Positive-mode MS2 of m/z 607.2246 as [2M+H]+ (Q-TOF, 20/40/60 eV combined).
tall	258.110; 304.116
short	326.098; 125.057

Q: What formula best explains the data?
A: C14H16F3NO3
Q: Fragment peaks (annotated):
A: 304.116 C14H17F3NO3+, 258.110 C13H15F3NO+
Q: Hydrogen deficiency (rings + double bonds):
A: 6
Q: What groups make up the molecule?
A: carboxylic acid; amide; benzene ring; trifluoromethyl
Q: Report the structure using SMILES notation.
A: CC(C)(CC(F)(F)F)C(=O)Nc1cccc(CC(=O)O)c1
